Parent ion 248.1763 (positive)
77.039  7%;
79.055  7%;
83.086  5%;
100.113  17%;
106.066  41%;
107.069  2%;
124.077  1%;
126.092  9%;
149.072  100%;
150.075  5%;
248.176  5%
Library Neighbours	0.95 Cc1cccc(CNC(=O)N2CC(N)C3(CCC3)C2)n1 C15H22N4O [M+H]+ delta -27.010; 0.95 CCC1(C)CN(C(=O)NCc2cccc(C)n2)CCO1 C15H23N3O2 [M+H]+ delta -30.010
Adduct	[M+H]+
Formula	C14H21N3O
Precursor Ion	C14H22N3O+
Fragments	149.072 C8H9N2O+, 126.092 C7H12NO+, 106.066 C7H8N+, 100.113 C6H14N+, 83.086 C6H11+, 79.055 C6H7+, 77.039 C6H5+
Smiles	Cc1cccc(CNC(=O)N2C(C)CCC2C)n1
Name	2,5-dimethyl-N-[(6-methylpyridin-2-yl)methyl]pyrrolidine-1-carboxamide
Instrument	Bruker timsTOF Pro 2
Collision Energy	20/40/60 eV combined
Ccs	158.6
